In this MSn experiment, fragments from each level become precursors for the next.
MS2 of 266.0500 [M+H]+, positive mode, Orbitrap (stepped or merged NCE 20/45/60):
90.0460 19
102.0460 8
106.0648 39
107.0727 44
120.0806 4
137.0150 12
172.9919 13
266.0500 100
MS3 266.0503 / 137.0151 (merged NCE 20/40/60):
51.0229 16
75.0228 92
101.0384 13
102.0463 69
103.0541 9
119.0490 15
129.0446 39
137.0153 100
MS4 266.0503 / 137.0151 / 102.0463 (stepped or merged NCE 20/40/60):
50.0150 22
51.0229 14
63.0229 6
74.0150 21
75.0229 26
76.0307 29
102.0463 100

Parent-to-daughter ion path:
C14H14Cl2N+, minus C6H8ClN gives C8H6Cl+, minus Cl gives C8H6+
FORMULA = C14H13Cl2N
SMILES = Nc1ccc(CCc2ccc(Cl)c(Cl)c2)cc1
NAME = 4-(3,4-Dichlorophenethyl)aniline
